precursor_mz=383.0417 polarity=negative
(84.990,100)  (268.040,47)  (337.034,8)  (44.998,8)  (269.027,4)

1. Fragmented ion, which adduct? [M+HCOO]-
2. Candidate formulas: C16H10ClF3N2O (+0.4 ppm), C7H14F3N4O4PS (+2.8 ppm), C9H15N4O6PS (-4.4 ppm); 61 CHNOPSFCl formulas within 5 ppm
3. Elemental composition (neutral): C16H10ClF3N2O
4. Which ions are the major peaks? 84.990 CF3O-
5. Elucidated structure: FC(F)(F)Oc1ccc(Nc2ccc3cccc(Cl)c3n2)cc1
6. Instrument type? Orbitrap ID-X
7. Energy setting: NCE 60%
